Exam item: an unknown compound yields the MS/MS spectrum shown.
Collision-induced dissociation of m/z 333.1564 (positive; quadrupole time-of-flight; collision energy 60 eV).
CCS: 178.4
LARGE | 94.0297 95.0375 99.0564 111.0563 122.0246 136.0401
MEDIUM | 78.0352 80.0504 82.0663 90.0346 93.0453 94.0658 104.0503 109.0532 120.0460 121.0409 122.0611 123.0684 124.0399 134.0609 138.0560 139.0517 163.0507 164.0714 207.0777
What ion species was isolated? [M+H]+
MolecularFormula: C16H20N4O4
What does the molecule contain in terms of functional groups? amide, pyridine, pyrazole
Structure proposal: CCOc1cc(C(=O)NC2COCC2Oc2cnn(C)c2)ccn1
What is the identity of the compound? 2-ethoxy-N-[(3S,4S)-4-[(1-methyl-1H-pyrazol-4-yl)oxy]oxolan-3-yl]pyridine-4-carboxamide
